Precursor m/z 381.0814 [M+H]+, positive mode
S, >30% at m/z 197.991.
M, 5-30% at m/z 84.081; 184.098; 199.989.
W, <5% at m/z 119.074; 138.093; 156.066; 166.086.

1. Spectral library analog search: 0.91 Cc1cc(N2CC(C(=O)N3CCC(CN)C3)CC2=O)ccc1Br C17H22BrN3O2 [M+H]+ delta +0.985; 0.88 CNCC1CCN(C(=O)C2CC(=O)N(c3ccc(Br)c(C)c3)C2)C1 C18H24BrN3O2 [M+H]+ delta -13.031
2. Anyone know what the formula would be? C17H21BrN2O3
3. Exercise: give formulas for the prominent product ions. 197.991 C8H9BrN+, 184.098 C9H14NO3+, 138.093 C8H12NO+, 119.074 C8H9N+, 84.081 C5H10N+
4. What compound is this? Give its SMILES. Cc1cc(N2CC(C(=O)N3CCC(C)(O)C3)CC2=O)ccc1Br
5. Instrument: Bruker timsTOF Pro 2
6. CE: 40 eV
7. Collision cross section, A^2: 186.7
